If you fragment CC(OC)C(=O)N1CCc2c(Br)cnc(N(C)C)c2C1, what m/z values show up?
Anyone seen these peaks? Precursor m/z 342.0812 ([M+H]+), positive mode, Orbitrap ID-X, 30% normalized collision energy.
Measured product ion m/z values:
59.049 <100> [C3H7O+]
176.119 <22> [C10H14N3+]
177.126 <28>
227.019 <22> [C9H12BrN2+]
239.019 <40> [C10H12BrN2+]
254.029 <23> [C10H13BrN3+]
256.045 <67> [C10H15BrN3+]
342.082 <31> [C14H21BrN3O2+]
